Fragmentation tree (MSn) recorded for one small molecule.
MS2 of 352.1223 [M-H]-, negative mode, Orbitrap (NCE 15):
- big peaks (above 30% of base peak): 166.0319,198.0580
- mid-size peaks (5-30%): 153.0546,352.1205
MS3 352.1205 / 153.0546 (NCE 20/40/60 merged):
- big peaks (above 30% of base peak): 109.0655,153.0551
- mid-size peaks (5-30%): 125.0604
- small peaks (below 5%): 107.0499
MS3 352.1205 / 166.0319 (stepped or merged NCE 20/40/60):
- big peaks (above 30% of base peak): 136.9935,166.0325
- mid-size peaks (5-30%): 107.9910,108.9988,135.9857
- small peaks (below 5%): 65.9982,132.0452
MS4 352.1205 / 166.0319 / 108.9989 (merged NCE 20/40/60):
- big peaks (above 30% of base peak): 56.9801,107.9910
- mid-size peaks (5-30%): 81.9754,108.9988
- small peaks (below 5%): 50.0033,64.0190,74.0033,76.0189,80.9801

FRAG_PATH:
C17H22NO5S-, minus C9H13NO2S gives C8H9O3-
C17H22NO5S-, minus C9H14O4 gives C8H8NOS-, minus C3H5O gives C5H3NS-
Question: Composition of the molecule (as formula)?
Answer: C17H23NO5S
Question: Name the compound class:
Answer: Thiophenes / Thiophene carboxylic acids and derivatives
Question: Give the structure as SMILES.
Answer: C1CCCC(C(=O)Nc2sc(CCC)cc2C(=O)OC)C1C(=O)O
